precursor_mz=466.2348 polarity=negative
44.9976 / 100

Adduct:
[M+HCOO]-
Formulas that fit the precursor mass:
C25H31N3O3 (+0.1 ppm), C22H35ClF3NO (+1.6 ppm), C18H37ClN5O2P (-1.8 ppm); 33 CHNOPSFCl formulas within 5 ppm
Formula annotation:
C25H31N3O3
Product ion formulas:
44.9976 CHO2-
Write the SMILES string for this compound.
CC(C)(C)OC(=O)N1CCC(C(CO)n2c(-c3ccccc3)nc3ccccc32)CC1
Which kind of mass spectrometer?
Orbitrap ID-X
CE:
60% (normalized)
